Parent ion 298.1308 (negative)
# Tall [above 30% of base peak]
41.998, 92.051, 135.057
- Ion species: [M-H]-
- Neutral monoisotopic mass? 299.1382
- What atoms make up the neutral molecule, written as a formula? C15H17N5O2
- Major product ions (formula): 135.057 C7H7N2O-, 92.051 C6H6N-, 41.998 CNO-
- Are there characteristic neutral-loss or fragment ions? 41.998 = cyanate
- Which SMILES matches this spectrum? Cn1nnc2c1CC(C(=O)Nc1ccc(C(N)=O)cc1)CC2
- Record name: N-(4-carbamoylphenyl)-1-methyl-4,5,6,7-tetrahydro-1H-1,2,3-benzotriazole-6-carboxamide
- Instrument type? Orbitrap ID-X
- CE: 45% (normalized)
